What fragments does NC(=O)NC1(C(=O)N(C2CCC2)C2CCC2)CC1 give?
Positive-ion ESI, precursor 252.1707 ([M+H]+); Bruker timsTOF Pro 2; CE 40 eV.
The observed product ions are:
99.056 100 C4H7N2O+
126.128 29 C8H16N+
127.051 13 C5H7N2O2+
84.045 10 C4H6NO+
82.029 9 C4H4NO+
84.082 4 C5H10N+
155.119 4 C8H15N2O+
110.098 4 C7H12N+
72.082 3 C4H10N+
120.082 2 C8H10N+
